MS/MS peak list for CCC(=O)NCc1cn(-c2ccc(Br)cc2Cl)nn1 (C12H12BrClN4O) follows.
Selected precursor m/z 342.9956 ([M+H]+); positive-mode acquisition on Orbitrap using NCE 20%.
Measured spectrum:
(163.018 100)
(241.937 19)
(258.964 14)
(259.948 7)
(286.970 48) "C9H9BrClN4+"
(342.996 8) "C12H13BrClN4O+"
